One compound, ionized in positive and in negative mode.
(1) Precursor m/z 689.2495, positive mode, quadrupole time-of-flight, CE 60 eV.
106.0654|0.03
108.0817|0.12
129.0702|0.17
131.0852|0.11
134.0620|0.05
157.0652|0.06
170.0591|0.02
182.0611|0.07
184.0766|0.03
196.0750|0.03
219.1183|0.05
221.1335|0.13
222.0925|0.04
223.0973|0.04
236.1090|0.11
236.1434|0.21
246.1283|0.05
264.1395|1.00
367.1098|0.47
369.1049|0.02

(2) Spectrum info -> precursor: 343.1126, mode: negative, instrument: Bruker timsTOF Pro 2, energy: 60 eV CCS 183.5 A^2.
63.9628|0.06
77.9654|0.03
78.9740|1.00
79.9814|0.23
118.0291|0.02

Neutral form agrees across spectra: 344.1211 from 689.2495 as [2M+H]+; 344.1199 from 343.1126 as [M-H]-.
Formula	C18H20N2O3S
Fragments	from the [2M+H]+ precursor, 264.1395 C18H18NO+; 236.1434 C17H18N+; 131.0852 C10H11+; 129.0702 C10H9+; 108.0817 C7H10N+
Smiles	NS(=O)(=O)Cc1cccc(NC(=O)C2CCCc3ccccc32)c1
Name	N-[3-(sulfamoylmethyl)phenyl]-1,2,3,4-tetrahydronaphthalene-1-carboxamide
